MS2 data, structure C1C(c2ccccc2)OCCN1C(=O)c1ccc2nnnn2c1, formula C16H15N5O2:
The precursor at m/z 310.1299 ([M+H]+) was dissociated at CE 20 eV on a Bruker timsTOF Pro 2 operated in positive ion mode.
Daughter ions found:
mz <- c(98.0610, 148.0879, 160.0772, 162.0921, 174.1035, 176.0830, 198.1026, 216.1140, 254.1278, 310.1303)
I <- c(7, 3, 6, 100, 40, 15, 5, 39, 3, 4)
label <- c("C5H8NO+", NA, "C10H10NO+", "C10H12NO+", NA, NA, NA, NA, NA, "C16H16N5O2+")
